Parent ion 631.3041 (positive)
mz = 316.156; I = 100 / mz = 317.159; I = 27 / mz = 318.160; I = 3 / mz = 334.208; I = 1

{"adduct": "[2M+H]+", "formula": "C18H21NO4", "fragments": "316.156 C18H22NO4+", "rdbe": "9", "instrument": "Bruker timsTOF Pro 2", "collision_energy": "20 eV", "ccs": "241.9"}
